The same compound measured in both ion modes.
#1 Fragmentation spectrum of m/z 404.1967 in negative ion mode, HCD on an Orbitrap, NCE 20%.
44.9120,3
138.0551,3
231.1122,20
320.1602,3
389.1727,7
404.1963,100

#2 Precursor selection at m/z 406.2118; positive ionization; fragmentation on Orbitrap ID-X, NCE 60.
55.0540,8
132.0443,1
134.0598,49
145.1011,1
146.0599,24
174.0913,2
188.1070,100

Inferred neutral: 405.2040 from 404.1967 as [M-H]-; 405.2045 from 406.2118 as [M+H]+
Assigned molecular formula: C24H27N3O3. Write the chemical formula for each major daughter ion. from the [M-H]- precursor, 389.1727 C23H23N3O3-; 231.1122 C13H15N2O2-. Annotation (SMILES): COc1ccc2[nH]cc(CCNC(=O)C(C(C)C)N3Cc4ccccc4C3=O)c2c1. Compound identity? EiM08-27874.
